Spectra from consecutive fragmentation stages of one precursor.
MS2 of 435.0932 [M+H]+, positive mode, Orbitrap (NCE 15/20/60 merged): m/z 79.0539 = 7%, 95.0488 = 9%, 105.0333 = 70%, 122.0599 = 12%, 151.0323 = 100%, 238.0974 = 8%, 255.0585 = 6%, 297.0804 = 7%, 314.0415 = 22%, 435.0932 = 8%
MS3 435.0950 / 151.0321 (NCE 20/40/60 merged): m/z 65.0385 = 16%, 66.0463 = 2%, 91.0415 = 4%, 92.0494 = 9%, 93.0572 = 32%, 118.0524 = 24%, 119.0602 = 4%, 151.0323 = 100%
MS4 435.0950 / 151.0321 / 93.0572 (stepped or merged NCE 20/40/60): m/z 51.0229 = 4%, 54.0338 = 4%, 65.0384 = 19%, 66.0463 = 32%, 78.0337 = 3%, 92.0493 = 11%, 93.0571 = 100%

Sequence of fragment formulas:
C22H19N4O2S2+, minus C15H12N2O2S gives C7H7N2S+, minus CNS gives C6H7N+
Q: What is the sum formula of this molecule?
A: C22H18N4O2S2
Q: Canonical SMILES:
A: O=C(NC(=S)Nc1ccccc1NC(=S)NC(=O)c1ccccc1)c1ccccc1
Q: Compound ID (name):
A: N-[[2-(benzoylcarbamothioylamino)phenyl]carbamothioyl]benzamide
